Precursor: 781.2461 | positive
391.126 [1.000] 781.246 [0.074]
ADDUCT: [2M+H]+
NEUTRAL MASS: 390.1191
FORMULA: C20H17F3N2O3
FRAGMENTS: 391.126 C20H18F3N2O3+
INSTRUMENT: Bruker timsTOF Pro 2
COLLISION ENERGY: 20 eV
CCS: 263.2
